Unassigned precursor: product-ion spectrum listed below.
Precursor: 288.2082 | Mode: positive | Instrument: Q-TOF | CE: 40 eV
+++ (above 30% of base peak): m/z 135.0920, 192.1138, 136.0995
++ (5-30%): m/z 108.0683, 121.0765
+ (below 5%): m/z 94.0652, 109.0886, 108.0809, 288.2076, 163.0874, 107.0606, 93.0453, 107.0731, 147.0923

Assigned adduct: [M+H]+. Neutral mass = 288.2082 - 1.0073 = 287.2009 Da.
10 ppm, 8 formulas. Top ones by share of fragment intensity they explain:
C14H26FN3O2 +0.1 ppm, 22%
C15H30NO2P -1.7 ppm, 32%
C17H25N3O +4.0 ppm, 100%
C7H23F2N9O +5.4 ppm, 63%
C10H22FN9 +9.4 ppm, 71%
Peak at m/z 163.0874: consistent with C9H11N2O+ from C17H25N3O, impossible for C10H22FN9.
The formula C17H25N3O best accounts for the observed fragments, at +4.0 ppm and RDBE 7.
Annotated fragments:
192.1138 C10H14N3O+, loss of C7H12
136.0995 C8H12N2+, loss of C9H14NO
135.0920 C8H11N2+, loss of C9H15NO
121.0765 C7H9N2+, loss of C10H17NO
108.0683 C6H8N2+, loss of C11H18NO
Observed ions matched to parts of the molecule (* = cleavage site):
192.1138 *CN(*)C(=O)C1CCCc2nn(C)cc21
136.0995 *C1CCCc2nn(C)cc21
135.0920 *C1CCCc2nn(C)cc21
108.0683 *CCc1nn(C)cc1*
Everything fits 4-(2-cyclopropyl-3,3-dimethylazetidine-1-carbonyl)-2-methyl-4,5,6,7-tetrahydro-2H-indazole, C17H25N3O, SMILES Cn1cc2c(n1)CCCC2C(=O)N1CC(C)(C)C1C1CC1.
Because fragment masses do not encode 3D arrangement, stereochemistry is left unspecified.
